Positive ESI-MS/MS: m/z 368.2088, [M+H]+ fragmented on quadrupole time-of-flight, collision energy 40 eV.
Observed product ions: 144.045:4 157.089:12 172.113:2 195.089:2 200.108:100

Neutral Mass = 367.2008
Candidate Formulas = C14H31Cl2N7 (-0.8 ppm), C20H25N5O2 (+1.9 ppm), C12H29N7O4S (+3.7 ppm), C25H25N3 (-9.1 ppm); 35 CHNOPSFCl formulas within 10 ppm
Formula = C20H25N5O2
Fragments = 200.108 C13H14NO+; 157.089 C11H11N+; 144.045 C9H6NO+
Groups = amide, benzene ring, indole, morpholine
Smiles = CC(C)(C)c1ccc2cc(C(=O)N3CCOC(Cn4ccnn4)C3)[nH]c2c1
Name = 6-tert-butyl-2-{2-[(1H-1,2,3-triazol-1-yl)methyl]morpholine-4-carbonyl}-1H-indole
